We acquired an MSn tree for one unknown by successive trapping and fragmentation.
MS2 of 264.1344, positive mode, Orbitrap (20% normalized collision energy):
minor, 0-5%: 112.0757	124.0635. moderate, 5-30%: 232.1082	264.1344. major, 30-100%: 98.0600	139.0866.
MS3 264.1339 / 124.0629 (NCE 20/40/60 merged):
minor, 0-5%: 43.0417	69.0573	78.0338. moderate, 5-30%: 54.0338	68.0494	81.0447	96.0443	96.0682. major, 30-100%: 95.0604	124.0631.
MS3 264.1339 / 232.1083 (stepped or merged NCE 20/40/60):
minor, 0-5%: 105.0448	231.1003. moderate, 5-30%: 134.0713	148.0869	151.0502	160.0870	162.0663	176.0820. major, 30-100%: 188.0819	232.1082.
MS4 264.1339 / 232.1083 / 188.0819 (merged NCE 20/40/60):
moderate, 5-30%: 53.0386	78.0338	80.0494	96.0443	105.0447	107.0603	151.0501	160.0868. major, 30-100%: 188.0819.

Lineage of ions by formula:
C13H18N3O3+, minus C7H10NO2 gives C6H8N2O+
C13H18N3O3+, minus CH4O gives C12H14N3O2+, minus C2H4O gives C10H10N3O+
Q: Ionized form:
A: [M+H]+
Q: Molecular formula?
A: C13H17N3O3
Q: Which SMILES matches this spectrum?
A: COc1ncc(C)cc1NC(=O)C1CCCC(=O)N1
